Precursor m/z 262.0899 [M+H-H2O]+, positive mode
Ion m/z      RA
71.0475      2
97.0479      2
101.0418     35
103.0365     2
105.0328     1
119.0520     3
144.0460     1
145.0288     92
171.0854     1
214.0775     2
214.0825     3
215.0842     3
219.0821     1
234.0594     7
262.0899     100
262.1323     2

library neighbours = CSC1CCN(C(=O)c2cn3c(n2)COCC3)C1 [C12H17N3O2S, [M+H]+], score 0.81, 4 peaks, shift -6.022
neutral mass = 279.0929
formula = C14H17NO3S
neutral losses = C2H4 (ethylene) to 234.0594
smiles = N(C(=O)c1coc2ccccc12)C(CCO)CSC
name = N-[4-hydroxy-1-(methylsulfanyl)butan-2-yl]-1-benzofuran-3-carboxamide
instrument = Bruker timsTOF Pro 2
collision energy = 20 eV
ccs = 155.3
